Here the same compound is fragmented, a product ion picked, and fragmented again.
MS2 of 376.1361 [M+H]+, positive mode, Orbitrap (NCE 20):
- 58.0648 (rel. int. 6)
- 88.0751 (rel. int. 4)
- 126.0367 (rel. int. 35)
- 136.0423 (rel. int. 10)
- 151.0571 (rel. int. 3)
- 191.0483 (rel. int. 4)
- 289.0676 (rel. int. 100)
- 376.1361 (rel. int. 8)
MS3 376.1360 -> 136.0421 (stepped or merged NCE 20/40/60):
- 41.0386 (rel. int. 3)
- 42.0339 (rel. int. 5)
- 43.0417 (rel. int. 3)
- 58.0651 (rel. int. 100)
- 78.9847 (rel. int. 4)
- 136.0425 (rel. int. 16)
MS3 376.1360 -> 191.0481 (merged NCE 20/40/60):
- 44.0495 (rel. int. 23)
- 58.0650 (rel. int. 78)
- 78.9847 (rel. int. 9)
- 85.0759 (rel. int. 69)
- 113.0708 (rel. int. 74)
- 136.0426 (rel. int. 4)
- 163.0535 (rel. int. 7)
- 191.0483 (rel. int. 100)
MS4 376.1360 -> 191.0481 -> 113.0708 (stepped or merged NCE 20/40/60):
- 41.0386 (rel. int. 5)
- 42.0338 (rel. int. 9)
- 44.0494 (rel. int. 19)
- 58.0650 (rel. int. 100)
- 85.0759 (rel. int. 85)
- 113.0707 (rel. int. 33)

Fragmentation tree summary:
C15H26N3O4S2+ -(C11H16N2O2S)-> C4H10NO2S+
C15H26N3O4S2+ -(C9H15NOS)-> C6H11N2O3S+ -(CH2O2S)-> C5H9N2O+
formula	C15H25N3O4S2
smiles	CC(C)(NS(C)(=O)=O)C(=O)NCC(c1cccs1)N1CCOCC1
